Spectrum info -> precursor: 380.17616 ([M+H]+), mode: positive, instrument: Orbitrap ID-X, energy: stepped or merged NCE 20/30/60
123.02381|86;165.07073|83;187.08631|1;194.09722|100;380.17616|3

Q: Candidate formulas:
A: C14H26FN5O4S (-0.2 ppm), C22H22FN3O2 (-1.9 ppm), C15H19F2N9O (+2.2 ppm), C13H29F3N3O2PS (+4.9 ppm); 38 CHNOPSFCl formulas within 5 ppm
Q: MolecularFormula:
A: C22H22FN3O2
Q: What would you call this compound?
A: droperidol
Q: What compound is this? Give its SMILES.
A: O=C(CCCN1CC=C(n2c(=O)[nH]c3ccccc32)CC1)c1ccc(F)cc1
